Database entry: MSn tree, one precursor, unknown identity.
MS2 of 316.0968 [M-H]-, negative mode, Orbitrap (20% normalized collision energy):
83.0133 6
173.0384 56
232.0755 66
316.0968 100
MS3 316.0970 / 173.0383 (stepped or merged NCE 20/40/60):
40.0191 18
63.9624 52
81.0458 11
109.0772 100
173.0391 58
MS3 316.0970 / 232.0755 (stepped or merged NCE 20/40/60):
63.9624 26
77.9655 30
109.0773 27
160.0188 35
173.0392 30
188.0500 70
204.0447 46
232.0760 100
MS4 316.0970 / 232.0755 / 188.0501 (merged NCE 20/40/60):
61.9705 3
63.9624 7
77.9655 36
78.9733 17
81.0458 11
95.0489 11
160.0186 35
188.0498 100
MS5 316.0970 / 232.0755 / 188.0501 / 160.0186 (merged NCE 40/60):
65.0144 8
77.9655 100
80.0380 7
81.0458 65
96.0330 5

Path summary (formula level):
C12H18N3O5S-, minus C6H9NO3 gives C6H9N2O2S-
C12H18N3O5S-, minus C4H4O2 gives C8H14N3O3S-, minus C2H4O gives C6H10N3O2S-, minus C2H4 gives C4H6N3O2S-
FORMULA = C12H19N3O5S
SMILES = CCn1cc(S(=O)(=O)N2CCOC(CC(=O)O)C2)nc1C
